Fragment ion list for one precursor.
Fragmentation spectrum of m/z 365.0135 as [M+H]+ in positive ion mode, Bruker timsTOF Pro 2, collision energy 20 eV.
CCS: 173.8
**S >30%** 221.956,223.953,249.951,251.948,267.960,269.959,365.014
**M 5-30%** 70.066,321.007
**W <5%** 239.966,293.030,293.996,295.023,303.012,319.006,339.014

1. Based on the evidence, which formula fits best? C15H13BrN2O4
2. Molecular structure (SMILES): O=C(O)CN(C(=O)c1cc(=O)c2cc(Br)ccc2[nH]1)C1CC1
